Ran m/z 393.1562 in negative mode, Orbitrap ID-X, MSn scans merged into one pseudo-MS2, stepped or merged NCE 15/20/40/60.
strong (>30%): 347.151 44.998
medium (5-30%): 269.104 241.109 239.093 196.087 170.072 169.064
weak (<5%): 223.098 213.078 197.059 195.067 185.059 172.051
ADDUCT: [M+HCOO]-
FORMULA: C20H20N4O2
FRAGMENTS: 347.151 C20H19N4O2-, 269.104 C14H13N4O2-, 239.093 C13H11N4O-, 170.072 C10H8N3-, 169.064 C10H7N3-
NEUTRAL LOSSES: CH2O2 (formic acid from the adduct) to 347.151
SMILES: CC(NC(=O)c1ccc(Nc2ncccn2)cc1)C(O)c1ccccc1
